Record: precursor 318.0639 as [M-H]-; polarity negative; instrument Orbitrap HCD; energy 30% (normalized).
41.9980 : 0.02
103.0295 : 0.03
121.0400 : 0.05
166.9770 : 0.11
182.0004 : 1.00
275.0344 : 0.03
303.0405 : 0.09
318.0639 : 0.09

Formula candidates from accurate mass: C10H23Cl2N3S2 (+0.4 ppm), C9H15ClN7O2P (-0.5 ppm), C13H10FN5O4 (-1.6 ppm), C15H14ClN3O3 (-3.7 ppm); 33 CHNOPSFCl formulas within 5 ppm
Elemental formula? C15H14ClN3O3
What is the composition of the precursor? C15H13ClN3O3-
Which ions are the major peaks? 303.0405 C14H10ClN3O3-, 182.0004 C8H5ClNO2-, 121.0400 C6H5N2O-
Can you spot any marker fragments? 41.9980 = cyanate
Compute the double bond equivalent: 10
Any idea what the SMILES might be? C(=O)(NN=Cc1cc(OC)c(OC)cc1Cl)c1ccncc1
